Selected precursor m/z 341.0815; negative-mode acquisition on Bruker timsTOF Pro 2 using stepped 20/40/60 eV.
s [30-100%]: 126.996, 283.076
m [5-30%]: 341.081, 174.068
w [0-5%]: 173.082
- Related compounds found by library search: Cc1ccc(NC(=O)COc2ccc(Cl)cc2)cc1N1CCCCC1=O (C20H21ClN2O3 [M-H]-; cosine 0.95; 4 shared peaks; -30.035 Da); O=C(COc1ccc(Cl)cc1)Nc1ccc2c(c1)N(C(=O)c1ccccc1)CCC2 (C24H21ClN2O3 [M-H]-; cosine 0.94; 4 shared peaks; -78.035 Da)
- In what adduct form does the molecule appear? [M-H]-
- Molecule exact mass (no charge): 342.0884
- Write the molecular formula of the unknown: C17H15ClN4O2
- Annotated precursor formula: C17H14ClN4O2-
- Molecular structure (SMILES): Cn1cnnc1-c1cccc(NC(=O)COc2ccccc2Cl)c1
